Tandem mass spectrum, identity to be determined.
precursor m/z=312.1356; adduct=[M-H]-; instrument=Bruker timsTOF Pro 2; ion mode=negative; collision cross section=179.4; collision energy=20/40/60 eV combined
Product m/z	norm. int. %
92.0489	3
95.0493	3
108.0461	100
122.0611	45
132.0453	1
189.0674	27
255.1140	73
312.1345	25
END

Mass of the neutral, [M-H]- basis: 312.1356 + 1.0073 = 313.1429 Da
Note: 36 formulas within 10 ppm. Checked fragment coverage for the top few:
C17H19N3O3 +0.8 ppm, 100%
C14H20FN3O4 -2.9 ppm, 100%
C15H24NO4P -4.5 ppm, 100%
C16H24ClNO3 -5.1 ppm, 100%
Parsimony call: C17H19N3O3 (+0.8 ppm, RDBE 10) beats C14H20FN3O4, which covers the fragments equally but needs more heteroatom kinds.
Explained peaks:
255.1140 C15H15N2O2-, loss of C2H3NO
189.0674 C10H9N2O2-, loss of C7H9NO
122.0611 C7H8NO-, loss of C10H10N2O2
108.0461 C6H6NO-, loss of C11H12N2O2
Portions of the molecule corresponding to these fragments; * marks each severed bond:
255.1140 *C(NC(=O)Cn1ccc(C)cc1=O)c1ccccc1
189.0674 *C(=O)NC(C(=O)NC)c1ccccc1
122.0611 *Cn1ccc(C)cc1=O
108.0461 *n1ccc(C)cc1=O
Taken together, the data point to CNC(=O)C(NC(=O)Cn1ccc(C)cc1=O)c1ccccc1 (C17H19N3O3).
